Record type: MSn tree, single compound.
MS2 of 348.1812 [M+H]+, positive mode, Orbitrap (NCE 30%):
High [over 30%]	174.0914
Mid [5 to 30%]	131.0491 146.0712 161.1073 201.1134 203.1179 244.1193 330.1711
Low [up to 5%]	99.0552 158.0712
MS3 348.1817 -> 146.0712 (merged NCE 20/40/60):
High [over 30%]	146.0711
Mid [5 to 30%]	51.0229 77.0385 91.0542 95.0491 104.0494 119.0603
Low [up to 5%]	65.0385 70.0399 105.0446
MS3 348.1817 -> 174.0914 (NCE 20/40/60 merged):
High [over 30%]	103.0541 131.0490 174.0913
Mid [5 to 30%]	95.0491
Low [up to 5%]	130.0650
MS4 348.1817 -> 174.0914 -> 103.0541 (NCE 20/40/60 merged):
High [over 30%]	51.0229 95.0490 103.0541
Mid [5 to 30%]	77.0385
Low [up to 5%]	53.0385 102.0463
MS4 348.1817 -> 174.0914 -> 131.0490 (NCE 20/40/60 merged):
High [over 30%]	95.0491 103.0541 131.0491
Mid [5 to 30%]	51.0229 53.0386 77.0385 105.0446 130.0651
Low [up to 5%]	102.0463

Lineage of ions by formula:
C20H22N5O+ -(C12H14N2O)-> C8H8N3+
C20H22N5O+ -(C9H10N4)-> C11H12NO+ -(C3H5NO)-> C8H7+
C20H22N5O+ -(C9H10N4)-> C11H12NO+ -(C2H5N)-> C9H7O+
{"formula": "C20H21N5O", "smiles": "O=C1CC(c2ccccc2)N(Cc2ncnn2-c2ccccc2)CCN1"}
